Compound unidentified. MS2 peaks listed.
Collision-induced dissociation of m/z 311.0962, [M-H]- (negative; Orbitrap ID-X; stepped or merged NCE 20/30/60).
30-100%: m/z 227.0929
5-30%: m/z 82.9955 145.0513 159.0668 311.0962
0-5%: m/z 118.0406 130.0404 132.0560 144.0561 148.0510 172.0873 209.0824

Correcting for [M-H]-, the parent compound comes out at 311.0962 + 1.0073 = 312.1035 Da.
Tolerance 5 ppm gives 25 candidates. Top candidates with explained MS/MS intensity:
C13H14F2N4O3 +0.3 ppm, 89%
C10H18ClF5N2O +2.2 ppm, 83%
C9H18F5N2O2P +2.8 ppm, 85%
C16H16N4OS -3.2 ppm, 100%
C16H13FN4O2 +3.9 ppm, 91%
m/z 82.9955 cannot arise from C16H13FN4O2, but from C16H16N4OS it is readily C4H3S-.
Top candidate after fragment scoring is C16H16N4OS at -3.2 ppm with RDBE 11.
Going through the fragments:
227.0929 C12H11N4O-, loss of C4H4S
159.0668 C8H7N4-, loss of C8H8OS
145.0513 C7H5N4-, loss of C9H10OS
132.0560 C7H6N3-, loss of C9H9NOS
130.0404 C7H4N3-, loss of C9H11NOS
82.9955 C4H3S-, loss of C12H12N4O
Everything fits OC(CNc1ncnc2ncccc12)(c1cccs1)C1CC1, a C16H16N4OS molecule.
A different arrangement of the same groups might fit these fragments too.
